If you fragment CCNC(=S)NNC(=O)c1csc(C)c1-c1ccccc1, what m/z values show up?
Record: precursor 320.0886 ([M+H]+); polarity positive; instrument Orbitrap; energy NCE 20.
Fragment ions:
Large | 201.0368 [C12H9OS+]; 233.0743 [C12H13N2OS+]
Medium | 175.0577 [C11H11S+]; 275.0309 [C13H11N2OS2+]
Small | 173.0421 [C11H9S+]
